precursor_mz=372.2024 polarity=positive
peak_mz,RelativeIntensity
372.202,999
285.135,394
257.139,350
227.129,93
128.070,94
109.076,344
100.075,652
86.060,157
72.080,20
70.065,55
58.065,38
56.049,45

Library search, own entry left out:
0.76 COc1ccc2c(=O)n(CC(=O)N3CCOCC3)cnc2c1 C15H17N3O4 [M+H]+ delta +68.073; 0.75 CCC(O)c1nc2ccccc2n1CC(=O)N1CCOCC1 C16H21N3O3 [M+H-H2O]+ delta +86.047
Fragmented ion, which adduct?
[M+H]+
Formula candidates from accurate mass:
C19H25N5O3 (-1.7 ppm), C11H27ClFN9O2 (-2.4 ppm), C13H30ClN5O5 (+4.2 ppm); 26 CHNOPSFCl formulas within 5 ppm
Determine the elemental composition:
C19H25N5O3
Annotate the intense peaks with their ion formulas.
285.135 C15H17N4O2+, 257.139 C14H17N4O+, 227.129 C13H15N4+, 128.070 C6H10NO2+, 100.075 C5H10NO+, 86.060 C4H8NO+, 70.065 C4H8N+, 56.049 C3H6N+
Neutral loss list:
C4H9NO (morpholine) to 285.135
What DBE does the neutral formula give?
10
Proposed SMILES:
Cc1cc(C)n(-c2nc3c(c(=O)n2CC(=O)N2CCOCC2)CCCC3)n1
MS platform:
Orbitrap ID-X
Collision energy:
stepped or merged NCE 20/45/60
